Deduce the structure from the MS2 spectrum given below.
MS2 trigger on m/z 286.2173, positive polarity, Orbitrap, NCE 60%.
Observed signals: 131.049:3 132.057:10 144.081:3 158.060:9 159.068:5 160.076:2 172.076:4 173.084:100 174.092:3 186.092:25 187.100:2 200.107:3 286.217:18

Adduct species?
[M+H]+
Exact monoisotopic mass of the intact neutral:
285.2093
Precursor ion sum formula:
C19H28NO+
Interpreted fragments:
186.092 C12H12NO+, 173.084 C11H11NO+, 172.076 C11H10NO+, 159.068 C10H9NO+, 158.060 C10H8NO+, 144.081 C10H10N+
The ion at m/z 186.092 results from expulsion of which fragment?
C7H16
Which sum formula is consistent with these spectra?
C19H27NO
Classification:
Organoheterocyclic compounds > Quinolines and derivatives > Quinolones and derivatives
What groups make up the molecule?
benzene ring; pyridine; long alkyl chain
What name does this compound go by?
1-Methyl-2-nonylquinolin-4(1H)-one
Inferred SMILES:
CCCCCCCCCc1cc(=O)c2ccccc2n1C
Q: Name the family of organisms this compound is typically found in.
Rutaceae
